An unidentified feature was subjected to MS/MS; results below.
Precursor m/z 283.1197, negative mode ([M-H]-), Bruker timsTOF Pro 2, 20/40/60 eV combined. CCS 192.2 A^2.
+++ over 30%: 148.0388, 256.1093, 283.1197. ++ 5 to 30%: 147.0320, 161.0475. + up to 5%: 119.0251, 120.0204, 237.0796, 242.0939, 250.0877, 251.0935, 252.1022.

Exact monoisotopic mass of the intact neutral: 284.1273
Formula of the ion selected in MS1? C15H15N4O2-
Assign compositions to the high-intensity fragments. 252.1022 C14H12N4O-, 161.0475 C7H5N4O-, 147.0320 C6H3N4O-
Annotation, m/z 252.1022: C14H12N4O-
What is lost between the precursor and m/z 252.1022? CH3O
Neutral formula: C15H16N4O2
Hydrogen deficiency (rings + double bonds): 10
Groups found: methoxy; aniline nitrogen; benzene ring; pyrimidine
What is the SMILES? COCc1cccc(CNc2ncnc3onc(C)c23)c1
